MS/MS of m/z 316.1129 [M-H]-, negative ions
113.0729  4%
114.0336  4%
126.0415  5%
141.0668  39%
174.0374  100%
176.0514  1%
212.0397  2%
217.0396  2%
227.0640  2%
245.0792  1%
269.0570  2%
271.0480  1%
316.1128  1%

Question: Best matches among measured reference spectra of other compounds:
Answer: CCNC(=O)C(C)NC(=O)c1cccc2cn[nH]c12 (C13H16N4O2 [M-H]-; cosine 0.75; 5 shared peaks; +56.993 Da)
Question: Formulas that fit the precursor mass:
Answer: C16H19N3O2S (+1.2 ppm), C12H25ClFNO3S (-8.2 ppm), C16H16FN3O3 (+8.2 ppm), C10H19ClF3N5O (-9.0 ppm); 47 CHNOPSFCl formulas within 10 ppm
Question: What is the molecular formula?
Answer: C16H19N3O2S
Question: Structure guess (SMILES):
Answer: N(C(=O)c1ccc(-c2nc(C)cs2)cc1)C(C)C(=O)NCC
Question: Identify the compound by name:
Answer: N-ethyl-2-{[4-(4-methyl-1,3-thiazol-2-yl)phenyl]formamido}propanamide
Question: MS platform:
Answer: Bruker timsTOF Pro 2
Question: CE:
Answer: 40 eV
Question: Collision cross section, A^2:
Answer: 185.1
